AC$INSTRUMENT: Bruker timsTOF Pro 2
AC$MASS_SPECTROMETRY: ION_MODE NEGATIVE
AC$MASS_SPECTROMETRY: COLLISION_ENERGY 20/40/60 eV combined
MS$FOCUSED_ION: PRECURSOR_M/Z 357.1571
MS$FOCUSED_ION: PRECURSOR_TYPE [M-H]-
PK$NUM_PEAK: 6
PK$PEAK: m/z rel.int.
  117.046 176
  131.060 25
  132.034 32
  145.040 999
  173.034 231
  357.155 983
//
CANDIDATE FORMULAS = C10H24ClFN8O3 (0.0 ppm), C18H22N4O4 (+0.8 ppm), C16H21F3N4O2 (+7.6 ppm); 67 CHNOPSFCl formulas within 10 ppm
FORMULA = C18H22N4O4
PRECURSOR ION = C18H21N4O4-
FRAGMENTS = 173.034 C9H5N2O2-; 145.040 C8H5N2O-; 132.034 C7H4N2O-; 117.046 C7H5N2-
SMILES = CNC(=O)C12CCOCC1CN(C(=O)Cn1c(=O)[nH]c3ccccc31)C2
